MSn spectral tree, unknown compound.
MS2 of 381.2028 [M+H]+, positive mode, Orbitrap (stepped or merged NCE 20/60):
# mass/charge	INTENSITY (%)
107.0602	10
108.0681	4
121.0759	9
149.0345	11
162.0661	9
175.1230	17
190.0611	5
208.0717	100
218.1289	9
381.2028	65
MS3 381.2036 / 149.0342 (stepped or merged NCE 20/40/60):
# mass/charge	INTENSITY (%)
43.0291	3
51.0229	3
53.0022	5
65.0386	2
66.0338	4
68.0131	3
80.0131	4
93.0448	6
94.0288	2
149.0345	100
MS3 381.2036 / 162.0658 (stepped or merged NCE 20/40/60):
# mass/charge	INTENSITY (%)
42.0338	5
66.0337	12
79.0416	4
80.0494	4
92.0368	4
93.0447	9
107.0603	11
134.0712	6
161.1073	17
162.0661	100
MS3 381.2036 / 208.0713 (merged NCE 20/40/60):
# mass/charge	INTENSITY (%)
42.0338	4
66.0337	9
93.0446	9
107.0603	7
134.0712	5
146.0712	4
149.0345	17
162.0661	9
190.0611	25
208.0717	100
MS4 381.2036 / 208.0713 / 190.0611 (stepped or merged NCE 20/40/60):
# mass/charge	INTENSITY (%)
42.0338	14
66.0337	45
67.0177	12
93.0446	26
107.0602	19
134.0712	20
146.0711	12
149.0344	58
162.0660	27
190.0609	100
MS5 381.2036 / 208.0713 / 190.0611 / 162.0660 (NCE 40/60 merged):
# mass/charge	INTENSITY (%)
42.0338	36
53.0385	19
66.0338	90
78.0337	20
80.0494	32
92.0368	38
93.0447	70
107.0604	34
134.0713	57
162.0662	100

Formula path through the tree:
C20H25N6O2+, minus C12H17N3O gives C8H8N3O+
Q: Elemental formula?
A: C20H24N6O2
Q: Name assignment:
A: 1,7-dimethyl-4-oxo-N-{[1-(pyridin-4-yl)piperidin-4-yl]methyl}-1H,4H,7H-pyrazolo[3,4-b]pyridine-5-carboxamide
Q: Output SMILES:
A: Cn1cc(C(=O)NCC2CCN(c3ccncc3)CC2)c(=O)c2cnn(C)c21
